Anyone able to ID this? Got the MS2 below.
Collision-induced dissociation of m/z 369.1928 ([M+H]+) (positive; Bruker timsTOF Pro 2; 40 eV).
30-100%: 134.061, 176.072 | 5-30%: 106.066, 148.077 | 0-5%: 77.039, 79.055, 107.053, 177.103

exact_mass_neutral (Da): 368.1848
Determine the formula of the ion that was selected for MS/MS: C20H25N4O3+
Give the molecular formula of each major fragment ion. 176.072 C10H10NO2+, 148.077 C9H10NO+, 134.061 C8H8NO+
Any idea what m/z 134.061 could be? C8H8NO+
Lost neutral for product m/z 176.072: C10H15N3O
What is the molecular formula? C20H24N4O3
Ring/double-bond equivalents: 11
Groups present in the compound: amide; aniline nitrogen; benzene ring; pyridine; morpholine
Any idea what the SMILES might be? CC(=O)Nc1cccc(C(=O)NCc2cccc(N3CCOCC3)n2)c1C
